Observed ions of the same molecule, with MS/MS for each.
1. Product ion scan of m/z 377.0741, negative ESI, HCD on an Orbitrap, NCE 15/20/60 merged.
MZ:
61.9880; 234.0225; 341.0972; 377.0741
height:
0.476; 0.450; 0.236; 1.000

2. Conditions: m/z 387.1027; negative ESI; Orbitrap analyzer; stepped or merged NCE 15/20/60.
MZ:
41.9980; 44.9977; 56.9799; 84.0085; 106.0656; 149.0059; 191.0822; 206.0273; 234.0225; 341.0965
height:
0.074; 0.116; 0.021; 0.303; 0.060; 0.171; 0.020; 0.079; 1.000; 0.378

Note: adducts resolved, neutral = 342.1047 from 377.0741 as [M+Cl]-; 342.1045 from 387.1027 as [M+HCOO]-.
FORMULA	C18H18N2O3S
FRAGMENTS	from the [M+HCOO]- precursor, 341.0965 C18H17N2O3S-; 234.0225 C11H8NO3S-; 206.0273 C10H8NO2S-; 149.0059 C8H5OS-; 84.0085 C3H2NO2-
SMILES	Cc1ccccc1NC(=O)NCC(O)c1ccc(-c2ccco2)s1
